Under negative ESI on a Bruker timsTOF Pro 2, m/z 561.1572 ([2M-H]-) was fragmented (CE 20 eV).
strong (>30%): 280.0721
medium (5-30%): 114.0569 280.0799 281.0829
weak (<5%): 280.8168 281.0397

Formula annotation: C14H16ClNO3. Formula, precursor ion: C28H31Cl2N2O6-. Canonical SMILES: C1CCC(C(=O)O)N1C(=O)CCc1cccc(Cl)c1.
